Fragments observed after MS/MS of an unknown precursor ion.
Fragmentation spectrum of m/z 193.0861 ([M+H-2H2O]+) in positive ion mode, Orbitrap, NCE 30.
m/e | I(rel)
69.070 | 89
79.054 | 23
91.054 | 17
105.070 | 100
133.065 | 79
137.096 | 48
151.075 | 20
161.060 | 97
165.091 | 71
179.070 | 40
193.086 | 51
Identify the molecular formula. C11H16O5. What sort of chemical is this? Pyrans / Pyranones and derivatives. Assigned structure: COc1cc(=O)oc(C(C)C(C)O)c1CO. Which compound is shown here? (7S,8R)-(-)-Chlamydospordiol. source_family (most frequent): Nectriaceae.
